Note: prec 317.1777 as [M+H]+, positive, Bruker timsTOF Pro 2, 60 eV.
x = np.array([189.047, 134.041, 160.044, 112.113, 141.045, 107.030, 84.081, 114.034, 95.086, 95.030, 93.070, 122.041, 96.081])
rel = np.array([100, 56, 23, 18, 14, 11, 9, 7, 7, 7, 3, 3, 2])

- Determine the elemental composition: C17H21FN4O
- Putative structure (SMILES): CC(N)C1CCCCN1C(=O)c1ccn(-c2ccccc2F)n1
